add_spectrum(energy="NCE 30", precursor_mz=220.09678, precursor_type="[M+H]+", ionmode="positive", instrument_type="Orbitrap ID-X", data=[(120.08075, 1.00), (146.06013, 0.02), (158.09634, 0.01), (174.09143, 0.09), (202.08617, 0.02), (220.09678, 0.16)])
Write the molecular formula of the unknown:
C12H13NO3
Structure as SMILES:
Cc1cccc(N2CC(C(=O)O)CC2=O)c1
